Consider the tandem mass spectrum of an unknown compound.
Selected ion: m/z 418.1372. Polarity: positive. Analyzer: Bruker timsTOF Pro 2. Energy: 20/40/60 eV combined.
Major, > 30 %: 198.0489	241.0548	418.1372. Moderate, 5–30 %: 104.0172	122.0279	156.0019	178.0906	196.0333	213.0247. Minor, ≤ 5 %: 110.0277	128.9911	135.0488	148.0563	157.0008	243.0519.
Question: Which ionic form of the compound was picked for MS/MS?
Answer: [M+H]+
Question: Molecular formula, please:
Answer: C18H25ClFN3O3S
Question: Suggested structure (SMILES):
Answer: CC1(C)CCN(C(=O)NC2CCN(c3ccc(Cl)c(F)c3)C2)CCS1(=O)=O
